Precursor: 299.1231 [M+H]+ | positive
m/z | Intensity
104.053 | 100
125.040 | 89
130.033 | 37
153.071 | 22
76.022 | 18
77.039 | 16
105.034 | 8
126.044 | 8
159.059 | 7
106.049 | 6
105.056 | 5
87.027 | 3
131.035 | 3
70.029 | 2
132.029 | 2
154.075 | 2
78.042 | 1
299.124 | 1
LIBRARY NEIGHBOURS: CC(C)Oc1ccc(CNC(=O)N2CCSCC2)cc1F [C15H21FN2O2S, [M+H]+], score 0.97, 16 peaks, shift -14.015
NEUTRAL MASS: 298.1151
FORMULA: C14H19FN2O2S
FRAGMENTS: 130.033 C5H8NOS+, 125.040 C7H6FO+, 104.053 C4H10NS+
NAME: N-[(4-ethoxy-3-fluorophenyl)methyl]thiomorpholine-4-carboxamide
SMILES: CCOc1ccc(CNC(=O)N2CCSCC2)cc1F
INSTRUMENT: Bruker timsTOF Pro 2
COLLISION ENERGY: stepped 20/40/60 eV
CCS: 172.4
